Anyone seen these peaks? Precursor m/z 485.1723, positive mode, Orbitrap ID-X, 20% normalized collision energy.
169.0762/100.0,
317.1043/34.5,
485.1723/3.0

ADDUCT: [M+H]+
FORMULA: C24H23F3N6S
FRAGMENTS: 317.1043 C13H16F3N4S+; 169.0762 C11H9N2+
SMILES: Cc1c(CN2CCC(Nc3ncnc4sc(CC(F)(F)F)cc34)CC2)ccc2[nH]c(C#N)cc12
